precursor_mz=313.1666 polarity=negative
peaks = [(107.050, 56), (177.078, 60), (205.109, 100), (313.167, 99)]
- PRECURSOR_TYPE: [M-H]-
- What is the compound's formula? C17H22N4O2
- Fragment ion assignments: 205.109 C10H13N4O-; 177.078 C8H9N4O-; 107.050 C7H7O-
- What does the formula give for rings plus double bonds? 9
- What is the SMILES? Cc1cccc(OCCC(=O)Nc2cn[nH]c2C2CCNC2)c1
- Name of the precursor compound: 3-(3-methylphenoxy)-N-[5-(pyrrolidin-3-yl)-1H-pyrazol-4-yl]propanamide
- MS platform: Orbitrap ID-X
- CE: NCE 20%
